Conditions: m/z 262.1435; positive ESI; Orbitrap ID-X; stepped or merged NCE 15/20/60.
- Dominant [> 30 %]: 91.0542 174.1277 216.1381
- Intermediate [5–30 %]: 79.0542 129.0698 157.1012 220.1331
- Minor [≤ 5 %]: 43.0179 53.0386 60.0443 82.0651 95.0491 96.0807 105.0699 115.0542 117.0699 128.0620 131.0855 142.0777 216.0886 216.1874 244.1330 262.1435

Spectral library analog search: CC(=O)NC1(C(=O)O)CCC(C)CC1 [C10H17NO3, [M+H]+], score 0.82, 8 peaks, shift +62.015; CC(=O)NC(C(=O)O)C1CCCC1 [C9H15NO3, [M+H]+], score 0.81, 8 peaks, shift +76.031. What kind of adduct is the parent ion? [M+H]+. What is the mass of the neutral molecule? 261.1365. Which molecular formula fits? C15H19NO3. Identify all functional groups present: carboxylic acid, amide, benzene ring. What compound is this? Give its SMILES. CC(=O)NC1(C(=O)O)CCC(c2ccccc2)CC1.
